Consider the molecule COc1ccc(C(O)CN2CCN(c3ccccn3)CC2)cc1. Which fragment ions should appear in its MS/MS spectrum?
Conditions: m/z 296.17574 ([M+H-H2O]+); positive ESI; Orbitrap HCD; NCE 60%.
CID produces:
peak_mz | rel. int. | Annotation
78.03352 | 0.05 | C5H4N+
94.06461 | 0.05 | C6H8N+
96.04403 | 0.45 | 
105.06955 | 0.10 | C8H9+
119.05997 | 0.16 | C7H7N2+
121.07565 | 1.00 | C7H9N2+
132.06793 | 0.15 | C8H8N2+
135.08031 | 0.11 | C9H11O+
147.09143 | 0.96 | C9H11N2+
